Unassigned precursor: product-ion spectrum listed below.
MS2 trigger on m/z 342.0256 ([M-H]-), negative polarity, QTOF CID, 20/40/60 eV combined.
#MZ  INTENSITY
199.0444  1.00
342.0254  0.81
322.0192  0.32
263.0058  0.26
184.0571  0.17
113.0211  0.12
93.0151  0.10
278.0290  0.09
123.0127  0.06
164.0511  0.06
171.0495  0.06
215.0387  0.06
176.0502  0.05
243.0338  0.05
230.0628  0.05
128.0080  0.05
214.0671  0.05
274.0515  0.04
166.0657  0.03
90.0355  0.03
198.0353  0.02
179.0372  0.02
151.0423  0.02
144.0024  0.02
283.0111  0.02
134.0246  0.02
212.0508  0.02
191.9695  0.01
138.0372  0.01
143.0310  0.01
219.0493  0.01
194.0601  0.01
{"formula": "C14H11F2NO5S", "smiles": "COc1cc(F)cc(F)c1S(=O)(=O)Nc1cccc(C(=O)O)c1", "name": "3-(2,4-difluoro-6-methoxybenzenesulfonamido)benzoic acid"}
